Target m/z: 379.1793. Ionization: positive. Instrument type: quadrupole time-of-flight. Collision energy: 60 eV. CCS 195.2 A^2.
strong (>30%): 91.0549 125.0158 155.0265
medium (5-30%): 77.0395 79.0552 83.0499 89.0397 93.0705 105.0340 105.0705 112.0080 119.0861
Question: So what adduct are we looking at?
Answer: [M+H]+
Question: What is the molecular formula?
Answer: C20H27ClN2O3
Question: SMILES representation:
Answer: COc1cc(CNC(=O)N2CC3(CCC3)C2C2CCOCC2)ccc1Cl
Question: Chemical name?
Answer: N-[(4-chloro-3-methoxyphenyl)methyl]-1-(oxan-4-yl)-2-azaspiro[3.3]heptane-2-carboxamide
